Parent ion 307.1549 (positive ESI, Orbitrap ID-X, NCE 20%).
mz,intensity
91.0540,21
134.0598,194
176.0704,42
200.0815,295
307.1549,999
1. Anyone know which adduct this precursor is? [M+H]+
2. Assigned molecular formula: C18H18N4O
3. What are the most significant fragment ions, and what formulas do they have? 200.0815 C11H10N3O+; 134.0598 C8H8NO+
4. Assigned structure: CCc1c(C(=O)N(C)c2ccccc2)cnn1-c1ccccn1
5. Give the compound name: 5-ethyl-N-methyl-N-phenyl-1-(2-pyridinyl)-1H-pyrazole-4-carboxamide
